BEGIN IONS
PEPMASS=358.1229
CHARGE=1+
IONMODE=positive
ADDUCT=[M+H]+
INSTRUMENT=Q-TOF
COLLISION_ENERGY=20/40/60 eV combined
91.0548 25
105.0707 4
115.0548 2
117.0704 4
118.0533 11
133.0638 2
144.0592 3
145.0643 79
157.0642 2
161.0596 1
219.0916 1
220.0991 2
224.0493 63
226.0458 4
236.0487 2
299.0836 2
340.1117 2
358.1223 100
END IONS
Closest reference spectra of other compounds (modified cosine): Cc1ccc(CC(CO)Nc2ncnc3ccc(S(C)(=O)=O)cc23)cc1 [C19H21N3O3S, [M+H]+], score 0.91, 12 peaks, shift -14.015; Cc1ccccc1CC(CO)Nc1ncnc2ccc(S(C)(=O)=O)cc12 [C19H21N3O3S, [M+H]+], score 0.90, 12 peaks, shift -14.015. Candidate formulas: C15H20FN3O4S (-0.6 ppm), C9H19F4N3O7 (-0.8 ppm), C18H19N3O3S (+2.6 ppm), C14H23F3NO2PS (+4.8 ppm), C15H21Cl2N5O (+9.3 ppm); 86 CHNOPSFCl formulas within 10 ppm. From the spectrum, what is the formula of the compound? C18H19N3O3S. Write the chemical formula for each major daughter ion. 117.0704 C9H9+, 105.0707 C8H9+, 91.0548 C7H7+. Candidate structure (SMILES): CS(=O)(=O)c1ccc2ncnc(NC(CO)Cc3ccccc3)c2c1.
